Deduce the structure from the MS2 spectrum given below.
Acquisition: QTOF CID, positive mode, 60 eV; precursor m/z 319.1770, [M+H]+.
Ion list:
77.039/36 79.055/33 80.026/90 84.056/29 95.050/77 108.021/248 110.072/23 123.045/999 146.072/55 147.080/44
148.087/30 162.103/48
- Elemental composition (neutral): C16H22N4O3
- What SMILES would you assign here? CCc1occc1C(=O)NCC1CC(c2nncn2C)CC1O
